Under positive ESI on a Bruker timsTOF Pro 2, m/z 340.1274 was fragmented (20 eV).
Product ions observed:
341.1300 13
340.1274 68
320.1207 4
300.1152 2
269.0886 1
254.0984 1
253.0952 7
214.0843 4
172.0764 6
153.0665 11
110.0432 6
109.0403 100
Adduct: [M+H]+
Formula: C16H16F3N3O2
Smiles: Cn1cc(C(=O)N2CCOC(c3ccccc3C(F)(F)F)C2)cn1
